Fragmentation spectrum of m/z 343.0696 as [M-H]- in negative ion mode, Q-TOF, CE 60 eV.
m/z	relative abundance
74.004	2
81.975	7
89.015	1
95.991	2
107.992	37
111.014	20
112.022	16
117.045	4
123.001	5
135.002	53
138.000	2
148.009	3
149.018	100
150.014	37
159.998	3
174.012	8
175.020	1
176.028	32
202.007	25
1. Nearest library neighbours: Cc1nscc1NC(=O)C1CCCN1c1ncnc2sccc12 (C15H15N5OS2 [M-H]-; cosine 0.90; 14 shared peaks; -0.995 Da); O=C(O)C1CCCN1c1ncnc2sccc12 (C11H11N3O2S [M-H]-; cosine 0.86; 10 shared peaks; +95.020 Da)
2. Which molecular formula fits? C16H16N4OS2
3. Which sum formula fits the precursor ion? C16H15N4OS2-
4. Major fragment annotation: 149.018 C7H5N2S-, 135.002 C6H3N2S-, 107.992 C5H2NS-
5. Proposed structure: O=C(Nc1csc(C)c1)C1CCCN1c1ncnc2sccc12
6. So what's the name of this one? N-(5-methylthiophen-3-yl)-1-{thieno[2,3-d]pyrimidin-4-yl}pyrrolidine-2-carboxamide
